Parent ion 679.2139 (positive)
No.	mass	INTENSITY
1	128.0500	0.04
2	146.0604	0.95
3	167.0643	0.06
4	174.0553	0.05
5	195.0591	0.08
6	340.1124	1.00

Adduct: [2M+H]+
Formula: C18H17N3O2S
Fragments: 195.0591 C9H11N2OS+; 174.0553 C10H8NO2+; 167.0643 C8H11N2S+; 146.0604 C9H8NO+; 128.0500 C9H6N+
Smiles: CCc1c(C)sc(NC(=O)C2CC(=O)Nc3ccccc32)c1C#N
Instrument: Bruker timsTOF Pro 2
Collision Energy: 20/40/60 eV combined
Ccs: 239.3
